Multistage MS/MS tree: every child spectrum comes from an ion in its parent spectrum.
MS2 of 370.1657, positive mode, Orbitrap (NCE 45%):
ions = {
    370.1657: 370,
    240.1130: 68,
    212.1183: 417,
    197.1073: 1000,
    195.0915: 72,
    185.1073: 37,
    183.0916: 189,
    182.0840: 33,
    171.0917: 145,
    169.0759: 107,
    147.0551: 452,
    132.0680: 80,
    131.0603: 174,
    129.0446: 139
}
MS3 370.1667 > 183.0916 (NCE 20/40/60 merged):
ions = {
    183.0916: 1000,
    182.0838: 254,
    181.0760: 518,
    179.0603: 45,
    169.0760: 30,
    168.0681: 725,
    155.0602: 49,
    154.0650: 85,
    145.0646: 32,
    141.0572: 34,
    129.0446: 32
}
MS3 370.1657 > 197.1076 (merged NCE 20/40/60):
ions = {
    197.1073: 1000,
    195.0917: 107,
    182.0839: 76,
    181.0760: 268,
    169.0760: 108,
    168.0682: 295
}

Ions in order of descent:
C22H20N5O+ -(C10H9N3O)-> C12H11N2+
C22H20N5O+ -(C9H7N3O)-> C13H13N2+
{"adduct": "[M+H]+", "formula": "C22H19N5O", "smiles": "O=C(c1cnc2ccccc2n1)N1CCC(c2ccc3cccnc3n2)CC1"}
